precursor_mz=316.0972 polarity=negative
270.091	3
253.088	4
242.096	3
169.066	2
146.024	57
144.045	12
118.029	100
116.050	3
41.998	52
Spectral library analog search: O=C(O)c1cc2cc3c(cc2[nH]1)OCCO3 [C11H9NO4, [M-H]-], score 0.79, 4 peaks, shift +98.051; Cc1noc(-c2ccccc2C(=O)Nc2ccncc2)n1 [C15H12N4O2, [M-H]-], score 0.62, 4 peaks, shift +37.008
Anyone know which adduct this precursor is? [M-H]-
Formula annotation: C20H15NO3
Assign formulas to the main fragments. 146.024 C8H4NO2-, 144.045 C9H6NO-, 118.029 C7H4NO-, 116.050 C8H6N-, 41.998 CNO-
Groups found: lactam; ketone; alcohol; benzene ring
Compound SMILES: O=C(CC1(O)C(=O)Nc2ccccc21)c1ccc2ccccc2c1
Instrument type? Orbitrap ID-X
Collision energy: NCE 60
